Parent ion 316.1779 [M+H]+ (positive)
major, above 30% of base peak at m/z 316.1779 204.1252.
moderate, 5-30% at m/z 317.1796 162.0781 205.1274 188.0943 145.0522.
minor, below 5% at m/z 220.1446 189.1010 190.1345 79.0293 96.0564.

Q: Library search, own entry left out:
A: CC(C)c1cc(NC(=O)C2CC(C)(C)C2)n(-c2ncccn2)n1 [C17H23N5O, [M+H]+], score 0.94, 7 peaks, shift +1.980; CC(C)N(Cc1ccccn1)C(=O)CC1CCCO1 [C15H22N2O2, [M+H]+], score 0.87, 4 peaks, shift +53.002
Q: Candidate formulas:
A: C16H21N5O2 (+3.5 ppm), C10H23F2N5O4 (-3.8 ppm), C15H25NO6 (+7.7 ppm), C13H22F5N3 (-8.8 ppm), C9H26FN7S2 (+9.9 ppm); 23 CHNOPSFCl formulas within 10 ppm
Q: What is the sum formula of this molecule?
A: C16H21N5O2
Q: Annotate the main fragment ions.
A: 204.1252 C10H14N5+, 188.0943 C9H10N5+, 162.0781 C7H8N5+
Q: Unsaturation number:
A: 9
Q: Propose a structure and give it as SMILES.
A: CC(C)c1cc(NC(=O)C2CCCOC2)n(-c2ncccn2)n1
Q: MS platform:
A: Bruker timsTOF Pro 2
Q: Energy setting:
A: 20/40/60 eV combined
Q: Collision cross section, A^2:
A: 174.7
